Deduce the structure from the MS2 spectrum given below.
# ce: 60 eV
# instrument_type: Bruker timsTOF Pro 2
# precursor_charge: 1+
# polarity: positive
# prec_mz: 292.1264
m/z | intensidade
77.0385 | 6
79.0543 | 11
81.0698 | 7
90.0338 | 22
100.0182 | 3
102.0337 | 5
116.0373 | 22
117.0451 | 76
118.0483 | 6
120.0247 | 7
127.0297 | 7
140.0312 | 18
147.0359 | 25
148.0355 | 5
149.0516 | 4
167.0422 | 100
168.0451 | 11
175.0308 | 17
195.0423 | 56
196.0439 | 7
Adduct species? [M+H]+
So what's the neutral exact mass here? 291.1183
Precursor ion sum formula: C15H16F2N3O+
Fragment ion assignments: 195.0423 C11H5N3O+, 167.0422 C8H5F2N2+, 147.0359 C8H4FN2+, 117.0451 C7H5N2+, 116.0373 C7H4N2+
m/z 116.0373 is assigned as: C7H4N2+
Product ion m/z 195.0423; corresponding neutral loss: C4H11F2
Telltale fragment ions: 77.0385 = phenyl
Anyone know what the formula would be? C15H15F2N3O
Double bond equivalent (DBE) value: 9
What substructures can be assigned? amide; benzene ring; pyrrolidine; imidazole
SMILES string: O=C(c1ccc2[nH]c(C(F)F)nc2c1)N1CC2CCC2C1
